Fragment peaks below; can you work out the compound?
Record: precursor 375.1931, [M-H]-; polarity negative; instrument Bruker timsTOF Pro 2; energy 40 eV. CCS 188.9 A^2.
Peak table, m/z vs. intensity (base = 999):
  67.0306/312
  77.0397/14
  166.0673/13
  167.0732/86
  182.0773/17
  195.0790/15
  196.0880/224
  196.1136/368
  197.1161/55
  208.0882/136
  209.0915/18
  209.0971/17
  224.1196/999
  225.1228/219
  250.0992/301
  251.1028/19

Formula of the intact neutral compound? C21H24N6O
Proposed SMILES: Cc1nc2c3ccccc3nn2c(C)c1CCC(=O)NC(C)Cn1cccn1
